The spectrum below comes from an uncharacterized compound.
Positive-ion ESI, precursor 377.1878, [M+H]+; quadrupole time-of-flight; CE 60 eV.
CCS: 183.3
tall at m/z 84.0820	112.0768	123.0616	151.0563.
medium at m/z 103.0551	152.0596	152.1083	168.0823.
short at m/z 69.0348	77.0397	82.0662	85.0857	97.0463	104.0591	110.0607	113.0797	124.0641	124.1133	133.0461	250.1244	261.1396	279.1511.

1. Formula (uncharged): C20H25FN2O4
2. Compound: 1-cyclopropanecarbonyl-N-[2-(6-fluoro-2,4-dihydro-1,3-benzodioxin-8-yl)ethyl]piperidine-3-carboxamide
3. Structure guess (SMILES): O1COc2c(CCNC(=O)C3CCCN(C(=O)C4CC4)C3)cc(F)cc2C1
